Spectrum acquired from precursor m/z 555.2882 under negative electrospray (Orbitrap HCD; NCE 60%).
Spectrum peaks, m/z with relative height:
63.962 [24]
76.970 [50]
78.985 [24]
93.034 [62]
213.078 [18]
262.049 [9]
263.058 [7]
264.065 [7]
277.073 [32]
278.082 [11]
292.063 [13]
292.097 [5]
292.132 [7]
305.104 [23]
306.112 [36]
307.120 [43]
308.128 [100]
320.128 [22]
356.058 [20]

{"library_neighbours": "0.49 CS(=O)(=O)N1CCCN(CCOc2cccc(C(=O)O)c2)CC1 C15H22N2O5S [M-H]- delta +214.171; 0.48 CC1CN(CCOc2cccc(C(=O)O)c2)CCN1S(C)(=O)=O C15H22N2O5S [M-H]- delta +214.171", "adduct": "[M-H]-", "neutral_mass": "556.2971", "candidate_formulas": "C26H48Cl2F2N4S (+1.8 ppm), C18H44Cl2F2N10O3 (+2.1 ppm), C34H46ClFOS (+2.3 ppm), C31H44N2O5S (-2.9 ppm); 139 CHNOPSFCl formulas within 5 ppm", "formula": "C31H44N2O5S", "fragments": "308.128 C19H18NO3-, 93.034 C6H5O-, 76.970 CHO2S-", "class": "Organic oxygen compounds > Organooxygen compounds > Carbonyl compounds", "smiles": "CCCCc1oc2ccc(NS(C)(=O)=O)cc2c1C(=O)c1ccc(OCCCN(CCCC)CCCC)cc1", "name": "Dronedarone"}
